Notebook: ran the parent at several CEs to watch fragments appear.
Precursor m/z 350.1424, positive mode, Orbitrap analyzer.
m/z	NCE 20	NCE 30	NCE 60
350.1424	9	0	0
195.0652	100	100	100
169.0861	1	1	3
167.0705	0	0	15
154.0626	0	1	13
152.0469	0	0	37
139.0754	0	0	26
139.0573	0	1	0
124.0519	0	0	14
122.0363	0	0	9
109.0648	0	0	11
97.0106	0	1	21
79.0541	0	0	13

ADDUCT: [M+H]+
FORMULA: C18H23NO4S
SMILES: COc1cc(C(=O)NCC(C)(C)c2ccsc2)cc(OC)c1OC
